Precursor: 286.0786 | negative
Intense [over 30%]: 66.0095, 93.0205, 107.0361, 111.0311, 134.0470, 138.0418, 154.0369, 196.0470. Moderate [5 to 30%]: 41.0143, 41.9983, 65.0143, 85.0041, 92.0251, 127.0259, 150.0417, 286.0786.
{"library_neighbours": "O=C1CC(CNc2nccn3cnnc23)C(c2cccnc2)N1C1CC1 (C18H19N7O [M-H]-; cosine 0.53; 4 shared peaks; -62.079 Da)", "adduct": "[M-H]-", "candidate_formulas": "C7H15F2N5O3S (-1.7 ppm), C10H20ClFNO3P (+1.9 ppm), C9H13N5O6 (-2.5 ppm), C15H11F2N3O (-4.0 ppm); 18 CHNOPSFCl formulas within 5 ppm", "formula": "C9H13N5O6", "rdbe": "6", "class": "Organooxygen compounds / Carbohydrates and carbohydrate conjugates", "smiles": "Nc1ncnc(NC2OC(CO)C(O)C2O)c1[N+](=O)[O-]", "name": "Clitocine", "instrument": "Orbitrap ID-X, MSn scans merged into one pseudo-MS2", "collision_energy": "stepped or merged NCE 15/20/40/60"}
